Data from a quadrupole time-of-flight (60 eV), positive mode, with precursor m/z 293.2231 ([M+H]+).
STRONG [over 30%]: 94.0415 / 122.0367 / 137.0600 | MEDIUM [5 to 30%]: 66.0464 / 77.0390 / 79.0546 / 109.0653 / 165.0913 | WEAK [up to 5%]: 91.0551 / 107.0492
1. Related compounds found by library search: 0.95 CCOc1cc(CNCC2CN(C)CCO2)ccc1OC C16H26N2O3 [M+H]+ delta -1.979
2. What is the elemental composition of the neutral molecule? C17H28N2O2
3. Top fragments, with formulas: 165.0913 C10H13O2+, 137.0600 C8H9O2+, 122.0367 C7H6O2+, 94.0415 C6H6O+, 79.0546 C6H7+
4. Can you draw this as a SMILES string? CCOc1cc(CNCC2CCCN(C)C2)ccc1OC
5. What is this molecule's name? [(3-ethoxy-4-methoxyphenyl)methyl][(1-methylpiperidin-3-yl)methyl]amine
